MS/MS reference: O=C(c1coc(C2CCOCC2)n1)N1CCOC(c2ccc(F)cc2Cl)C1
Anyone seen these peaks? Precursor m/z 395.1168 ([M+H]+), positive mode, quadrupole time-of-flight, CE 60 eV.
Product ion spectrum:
180.0657 44 C9H10NO3+
162.0718 37 C10H9FN+
152.0710 66 C8H10NO2+
150.0552 91 C8H8NO2+
148.0561 66 C9H7FN+
146.0527 39 C10H7F+
143.0059 57 C7H5ClF+
135.0553 38 C7H7N2O+
134.0561 89
133.0457 31 C9H6F+
124.0759 32 C7H10NO+
122.0602 85 C7H8NO+
109.0483 22
106.0657 56 C7H8N+
96.0812 39 C6H10N+
94.0659 100
93.0574 21 C6H7N+
80.0500 22 C5H6N+
79.0546 31
77.0391 33 C6H5+
CCS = 193.9
